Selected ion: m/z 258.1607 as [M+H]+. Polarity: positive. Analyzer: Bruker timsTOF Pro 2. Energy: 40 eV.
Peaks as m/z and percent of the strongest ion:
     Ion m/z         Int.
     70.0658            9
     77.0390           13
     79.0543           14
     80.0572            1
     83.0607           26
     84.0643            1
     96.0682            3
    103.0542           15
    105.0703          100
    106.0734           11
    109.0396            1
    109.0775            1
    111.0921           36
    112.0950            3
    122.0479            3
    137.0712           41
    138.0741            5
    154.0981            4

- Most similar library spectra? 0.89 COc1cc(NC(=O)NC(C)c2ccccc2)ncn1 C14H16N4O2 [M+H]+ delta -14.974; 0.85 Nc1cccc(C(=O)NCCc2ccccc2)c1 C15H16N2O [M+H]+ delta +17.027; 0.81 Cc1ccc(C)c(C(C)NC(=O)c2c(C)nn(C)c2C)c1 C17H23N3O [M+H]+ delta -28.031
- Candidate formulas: C7H21ClFN7 (+1.3 ppm), C12H20FN3O2 (-2.1 ppm), C15H19N3O (+2.4 ppm), C13H24NO2P (-4.1 ppm), C9H21F2N3O3 (-6.5 ppm); 8 CHNOPSFCl formulas within 10 ppm
- Formula: C15H19N3O
- What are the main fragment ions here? 137.0712 C7H9N2O+; 111.0921 C6H11N2+; 105.0703 C8H9+
- Identify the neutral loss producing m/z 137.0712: C8H11N
- Fingerprint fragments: 77.0390 = phenyl
- Enter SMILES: CCc1c(C(=O)NC(C)c2ccccc2)cnn1C
- Name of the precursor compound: 5-ethyl-1-methyl-N-(1-phenylethyl)-1H-pyrazole-4-carboxamide
